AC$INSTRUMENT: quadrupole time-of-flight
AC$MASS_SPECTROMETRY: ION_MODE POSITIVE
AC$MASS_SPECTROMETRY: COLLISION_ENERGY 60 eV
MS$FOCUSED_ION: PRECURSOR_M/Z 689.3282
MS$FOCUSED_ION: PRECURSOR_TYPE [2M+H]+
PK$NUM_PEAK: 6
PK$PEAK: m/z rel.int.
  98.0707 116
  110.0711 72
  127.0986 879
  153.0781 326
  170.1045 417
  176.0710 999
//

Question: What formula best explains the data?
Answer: C16H20N6O3
Question: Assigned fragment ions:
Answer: 176.0710 C10H10NO2+; 170.1045 C6H12N5O+; 153.0781 C6H9N4O+; 127.0986 C5H11N4+; 98.0707 C4H8N3+
Question: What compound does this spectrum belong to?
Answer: 3-[(4-ethyl-4H-1,2,4-triazol-3-yl)methyl]-1-[1-(3-oxo-3,4-dihydro-2H-1,4-benzoxazin-6-yl)ethyl]urea
Question: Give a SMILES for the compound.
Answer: CCn1cnnc1CNC(=O)NC(C)c1ccc2c(c1)NC(=O)CO2
